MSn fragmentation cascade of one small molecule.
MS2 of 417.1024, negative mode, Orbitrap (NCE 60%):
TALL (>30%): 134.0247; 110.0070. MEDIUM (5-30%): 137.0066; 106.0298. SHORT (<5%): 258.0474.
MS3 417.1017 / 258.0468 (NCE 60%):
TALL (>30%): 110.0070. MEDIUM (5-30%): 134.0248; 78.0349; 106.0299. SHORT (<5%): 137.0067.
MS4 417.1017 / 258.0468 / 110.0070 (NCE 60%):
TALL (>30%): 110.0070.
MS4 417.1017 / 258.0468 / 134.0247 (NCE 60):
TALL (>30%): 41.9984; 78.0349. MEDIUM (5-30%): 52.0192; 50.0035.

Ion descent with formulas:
C22H17N4O3S-, minus C9H7N2O gives C13H10N2O2S-, minus C8H6NO2 gives C5H4NS-
C22H17N4O3S-, minus C9H7N2O gives C13H10N2O2S-, minus C6H6NS gives C7H4NO2-
Give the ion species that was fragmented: [M-H]-
Formula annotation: C22H18N4O3S
Structure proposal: O=C(CSc1ccncc1)Nc1ccc(OCc2nnc(-c3ccccc3)o2)cc1
Identity: N-{4-[(5-PHENYL-1,3,4-OXADIAZOL-2-YL)METHOXY]PHENYL}-2-(PYRIDIN-4-YLSULFANYL)ACETAMIDE
